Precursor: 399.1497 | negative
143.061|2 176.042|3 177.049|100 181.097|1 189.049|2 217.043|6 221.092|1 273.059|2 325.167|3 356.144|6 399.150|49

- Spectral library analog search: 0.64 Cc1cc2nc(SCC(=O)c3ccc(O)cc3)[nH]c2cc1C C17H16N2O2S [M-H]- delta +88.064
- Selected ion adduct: [M-H]-
- Formulas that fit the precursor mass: C20H24N4O3S (+0.2 ppm), C14H25N8O2PS (+2.7 ppm), C15H22ClFN8O2 (+7.9 ppm); 133 CHNOPSFCl formulas within 10 ppm
- Molecular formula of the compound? C20H24N4O3S
- Which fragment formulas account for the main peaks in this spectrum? 356.144 C19H22N3O2S-, 217.043 C11H9N2OS-, 177.049 C9H9N2S-
- Identify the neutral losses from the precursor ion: CHNO (isocyanic acid) to 356.144
- How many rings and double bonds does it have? 11
- Deduced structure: C(Sc1nc(C)c(C)c(C)c1C#N)C(=O)N1CC(=O)NC(=O)C12CCCCC2
- Which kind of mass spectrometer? Bruker timsTOF Pro 2
- Collision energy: 20/40/60 eV combined
- CCS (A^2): 184.8
